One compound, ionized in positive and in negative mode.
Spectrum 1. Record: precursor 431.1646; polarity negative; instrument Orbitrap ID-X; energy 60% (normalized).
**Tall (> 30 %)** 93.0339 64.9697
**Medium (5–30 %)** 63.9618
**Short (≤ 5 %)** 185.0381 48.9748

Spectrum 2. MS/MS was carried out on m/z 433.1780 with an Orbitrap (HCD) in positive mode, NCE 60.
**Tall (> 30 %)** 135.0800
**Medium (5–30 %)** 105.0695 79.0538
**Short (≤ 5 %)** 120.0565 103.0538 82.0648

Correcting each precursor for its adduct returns 432.1719 from 431.1646 as [M-H]-; 432.1707 from 433.1780 as [M+H]+.
Q: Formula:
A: C22H28N2O5S
Q: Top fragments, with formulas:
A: from the [M+H]+ precursor, 135.0800 C9H11O+; 120.0565 C8H8O+; 105.0695 C8H9+; 103.0538 C8H7+; 79.0538 C6H7+
Q: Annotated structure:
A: COc1ccc(CCS(=O)(=O)NCC2CCN(C(=O)Oc3ccccc3)CC2)cc1
